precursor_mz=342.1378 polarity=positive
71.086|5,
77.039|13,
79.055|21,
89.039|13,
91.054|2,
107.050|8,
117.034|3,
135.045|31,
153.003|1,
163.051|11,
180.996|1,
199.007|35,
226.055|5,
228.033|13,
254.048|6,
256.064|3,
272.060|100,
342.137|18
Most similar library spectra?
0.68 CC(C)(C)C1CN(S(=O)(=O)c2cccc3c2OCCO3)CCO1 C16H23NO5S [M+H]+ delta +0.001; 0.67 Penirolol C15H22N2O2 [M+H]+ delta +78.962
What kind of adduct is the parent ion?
[M+H]+
Mass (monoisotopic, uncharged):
341.1297
Molecular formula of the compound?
C16H23NO5S
Deduced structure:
CCC(C)(C)OC1CN(S(=O)(=O)c2cccc(CC(=O)O)c2)C1
Instrument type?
Bruker timsTOF Pro 2
Which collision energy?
20/40/60 eV combined
